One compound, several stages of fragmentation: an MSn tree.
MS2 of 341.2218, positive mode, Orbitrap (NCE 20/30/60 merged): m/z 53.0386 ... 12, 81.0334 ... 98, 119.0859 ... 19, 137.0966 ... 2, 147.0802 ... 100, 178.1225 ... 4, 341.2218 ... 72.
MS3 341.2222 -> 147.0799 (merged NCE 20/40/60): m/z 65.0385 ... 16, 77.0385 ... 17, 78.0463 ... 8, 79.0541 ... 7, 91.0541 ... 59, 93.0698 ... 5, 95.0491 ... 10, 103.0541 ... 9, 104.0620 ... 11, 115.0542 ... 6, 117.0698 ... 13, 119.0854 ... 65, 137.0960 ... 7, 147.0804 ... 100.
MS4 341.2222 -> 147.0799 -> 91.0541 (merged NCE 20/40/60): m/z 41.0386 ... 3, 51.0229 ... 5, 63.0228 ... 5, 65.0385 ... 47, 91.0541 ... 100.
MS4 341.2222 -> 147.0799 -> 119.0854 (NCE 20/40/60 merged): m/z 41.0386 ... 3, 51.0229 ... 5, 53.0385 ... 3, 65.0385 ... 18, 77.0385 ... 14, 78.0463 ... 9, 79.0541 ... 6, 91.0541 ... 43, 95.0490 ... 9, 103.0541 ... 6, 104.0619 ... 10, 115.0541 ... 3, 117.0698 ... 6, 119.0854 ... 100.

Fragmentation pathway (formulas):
C21H29N2O2+ -(C11H18N2O)-> C10H11O+ -(C3H4O)-> C7H7+
C21H29N2O2+ -(C11H18N2O)-> C10H11O+ -(CO)-> C9H11+
Question: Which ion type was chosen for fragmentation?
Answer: [M+H]+
Question: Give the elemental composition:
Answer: C21H28N2O2
Question: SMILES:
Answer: Cc1cc(C)c(C(=O)NCC2CCN(Cc3ccco3)CC2)c(C)c1
